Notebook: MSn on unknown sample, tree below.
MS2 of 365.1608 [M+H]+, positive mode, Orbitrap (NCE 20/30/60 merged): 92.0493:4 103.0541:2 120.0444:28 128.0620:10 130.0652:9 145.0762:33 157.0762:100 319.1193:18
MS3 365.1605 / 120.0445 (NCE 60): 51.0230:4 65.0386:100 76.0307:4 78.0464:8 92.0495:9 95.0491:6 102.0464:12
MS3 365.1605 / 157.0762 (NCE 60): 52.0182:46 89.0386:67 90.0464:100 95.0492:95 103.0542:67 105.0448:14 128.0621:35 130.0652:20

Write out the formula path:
C20H21N4O3+, minus C13H15N3O2 gives C7H6NO+
C20H21N4O3+, minus C10H12N2O3 gives C10H9N2+
{"formula": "C20H20N4O3", "smiles": "CCOC(=O)c1ccc(NC(=O)NCc2ccc(-n3cccn3)cc2)cc1"}
